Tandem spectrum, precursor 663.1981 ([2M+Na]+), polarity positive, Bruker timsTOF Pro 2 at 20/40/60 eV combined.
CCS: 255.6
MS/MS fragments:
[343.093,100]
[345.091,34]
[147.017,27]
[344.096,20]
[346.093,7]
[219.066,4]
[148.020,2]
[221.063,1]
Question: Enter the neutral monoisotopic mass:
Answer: 320.1040
Question: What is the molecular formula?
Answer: C15H17ClN4O2
Question: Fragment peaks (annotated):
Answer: 147.017 C5H4N2NaO2+
Question: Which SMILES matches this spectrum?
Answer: C1CN(C(=O)Nc2cc(C)on2)CCN1c1cccc(Cl)c1
